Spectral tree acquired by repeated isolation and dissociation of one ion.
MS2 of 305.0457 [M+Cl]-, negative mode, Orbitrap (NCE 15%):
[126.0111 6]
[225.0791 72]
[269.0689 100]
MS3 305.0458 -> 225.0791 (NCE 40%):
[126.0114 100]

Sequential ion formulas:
C12H15Cl2N2O3- -(CHClO2)-> C11H14ClN2O-
{"formula": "C12H15ClN2O3", "smiles": "OC(=O)c1cc(NC(=O)NC(C)(C)C)ccc1Cl", "name": "5-[(tert-butylcarbamoyl)amino]-2-chlorobenzoic acid"}
